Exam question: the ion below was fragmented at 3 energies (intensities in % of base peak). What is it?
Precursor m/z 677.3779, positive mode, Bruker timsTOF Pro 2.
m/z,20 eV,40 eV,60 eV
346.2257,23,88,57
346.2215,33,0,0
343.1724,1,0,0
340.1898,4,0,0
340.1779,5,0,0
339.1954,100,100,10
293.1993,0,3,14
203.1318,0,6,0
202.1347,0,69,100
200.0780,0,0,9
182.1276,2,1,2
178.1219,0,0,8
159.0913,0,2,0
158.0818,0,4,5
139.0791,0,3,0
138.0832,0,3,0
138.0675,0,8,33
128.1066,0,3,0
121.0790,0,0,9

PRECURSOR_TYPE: [2M+H]+. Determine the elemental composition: C18H22N6O. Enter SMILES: Cc1n[nH]c(C)c1NC(=O)N1CCC(c2c[nH]c3ncccc23)CC1.
